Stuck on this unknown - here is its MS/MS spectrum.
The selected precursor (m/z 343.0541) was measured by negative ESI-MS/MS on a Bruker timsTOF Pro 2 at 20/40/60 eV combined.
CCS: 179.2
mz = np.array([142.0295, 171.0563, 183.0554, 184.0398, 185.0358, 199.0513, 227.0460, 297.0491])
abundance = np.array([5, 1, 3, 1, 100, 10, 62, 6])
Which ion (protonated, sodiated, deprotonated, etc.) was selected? [M+HCOO]-. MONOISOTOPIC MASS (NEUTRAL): 298.0565. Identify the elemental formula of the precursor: C14H10F3N2O5-. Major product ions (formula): 227.0460 C12H7N2O3-; 199.0513 C11H7N2O2-; 185.0358 C10H5N2O2-. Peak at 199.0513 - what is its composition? C11H7N2O2-. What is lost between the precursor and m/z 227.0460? C2H3F3O2. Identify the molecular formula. C13H9F3N2O3. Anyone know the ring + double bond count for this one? 9. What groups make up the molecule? alcohol, benzene ring, furan, pyrimidine, trifluoromethyl. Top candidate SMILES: O=c1c2oc3ccccc3c2ncn1CC(O)C(F)(F)F.
